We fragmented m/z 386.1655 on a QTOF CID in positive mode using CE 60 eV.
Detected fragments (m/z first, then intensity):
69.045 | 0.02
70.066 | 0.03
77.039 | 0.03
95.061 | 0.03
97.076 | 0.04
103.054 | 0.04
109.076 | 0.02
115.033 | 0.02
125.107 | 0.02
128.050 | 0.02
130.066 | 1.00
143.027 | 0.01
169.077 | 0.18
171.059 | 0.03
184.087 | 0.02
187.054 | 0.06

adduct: [M+H]+
neutral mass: 385.1572
precursor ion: C19H24N5O2S+
fragments: 187.054 C7H11N2O2S+, 169.077 C11H9N2+, 130.066 C9H8N+, 103.054 C8H7+, 97.076 C5H9N2+
diagnostic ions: 77.039 = phenyl
formula: C19H23N5O2S
rdbe: 11
groups: aniline nitrogen, sulfonamide, benzene ring, imidazole, pyrazole
smiles: n1ccn(C2Cc3ccccc3N(S(=O)(=O)c3c(C)nn(CC)c3C)C2)c1
name: 1-[(1-ethyl-3,5-dimethyl-1H-pyrazol-4-yl)sulfonyl]-3-(1H-imidazol-1-yl)-1,2,3,4-tetrahydroquinoline
